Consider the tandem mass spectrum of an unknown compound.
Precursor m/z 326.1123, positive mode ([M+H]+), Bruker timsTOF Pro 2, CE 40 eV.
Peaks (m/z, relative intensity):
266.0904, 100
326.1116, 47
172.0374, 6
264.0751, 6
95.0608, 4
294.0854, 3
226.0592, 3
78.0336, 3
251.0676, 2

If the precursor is [M+H]+, then M = 326.1123 - 1.0073 = 325.1050 Da.
Of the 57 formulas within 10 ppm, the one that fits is C15H14F3N3O2 (+3.7 ppm, RDBE 9).
Assigned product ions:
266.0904 C13H11F3N3+, loss of C2H4O2
264.0751 C13H9F3N3+, loss of C2H6O2
Spectrum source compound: c1(-c2nnc3n2CCC(C(=O)OC)C3)cccc(C(F)(F)F)c1, C15H14F3N3O2.
